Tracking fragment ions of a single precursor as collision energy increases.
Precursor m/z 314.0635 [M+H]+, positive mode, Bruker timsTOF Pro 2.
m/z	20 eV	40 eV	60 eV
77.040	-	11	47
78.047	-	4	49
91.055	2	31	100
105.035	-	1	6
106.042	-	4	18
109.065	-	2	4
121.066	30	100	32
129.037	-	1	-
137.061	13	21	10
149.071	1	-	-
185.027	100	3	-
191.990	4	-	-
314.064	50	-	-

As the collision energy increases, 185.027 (C8H9O3S+) gives way to 91.055 (C7H7+) as the dominant ion.
FRAGMENTS: 185.027 C8H9O3S+, 121.066 C8H9O+, 91.055 C7H7+, 78.047 C6H6+, 77.040 C6H5+
FORMULA: C12H15N3O3S2
SMILES: CCc1nnc(NS(=O)(=O)c2ccc(OC)cc2C)s1
